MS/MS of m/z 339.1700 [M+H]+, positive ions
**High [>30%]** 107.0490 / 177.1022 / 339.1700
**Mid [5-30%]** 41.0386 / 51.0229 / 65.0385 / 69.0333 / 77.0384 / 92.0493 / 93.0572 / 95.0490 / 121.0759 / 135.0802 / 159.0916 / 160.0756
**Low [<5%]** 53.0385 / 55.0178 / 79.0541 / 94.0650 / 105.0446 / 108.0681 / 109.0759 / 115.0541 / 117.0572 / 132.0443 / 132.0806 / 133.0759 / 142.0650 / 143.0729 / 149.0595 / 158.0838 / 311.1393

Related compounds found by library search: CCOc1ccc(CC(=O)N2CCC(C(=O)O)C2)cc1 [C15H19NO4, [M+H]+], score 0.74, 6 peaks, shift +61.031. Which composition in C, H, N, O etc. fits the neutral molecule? C20H22N2O3. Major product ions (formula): 177.1022 C10H13N2O+, 107.0490 C7H7O+, 69.0333 C4H5O+. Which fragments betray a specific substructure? 107.0490 = hydroxybenzyl, 77.0384 = phenyl. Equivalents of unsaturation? 11. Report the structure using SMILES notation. C1CC(=O)N(c2cccc(NC(=O)Cc3ccc(OCC)cc3)c2)C1. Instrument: Orbitrap ID-X, MSn scans merged into one pseudo-MS2. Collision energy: merged NCE 20/40/45/60.
